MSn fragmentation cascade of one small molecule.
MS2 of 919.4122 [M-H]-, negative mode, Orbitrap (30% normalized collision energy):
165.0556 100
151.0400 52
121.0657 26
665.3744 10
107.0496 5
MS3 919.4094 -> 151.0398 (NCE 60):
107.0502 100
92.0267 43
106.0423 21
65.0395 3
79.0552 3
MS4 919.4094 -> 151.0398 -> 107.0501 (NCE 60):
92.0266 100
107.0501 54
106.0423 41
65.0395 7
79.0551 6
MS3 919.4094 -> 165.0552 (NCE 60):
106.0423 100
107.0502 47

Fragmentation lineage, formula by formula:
C50H63O16- -(C41H54O13)-> C9H9O3-
FORMULA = C50H64O16
CLASS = Phenylpropanoids and polyketides > Macrolides and analogues
SMILES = COc1cccc(C)c1C(=O)OC1CC(OC2C(O)CC(OC3CCCC4C3C=CC3CCCCC=CC5C=C(C(=O)O)C(C)CC56OC(=O)C(=C6O)OC(=O)C34C)OC2C)OC(C)C1O
NAME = Deschlorothricin
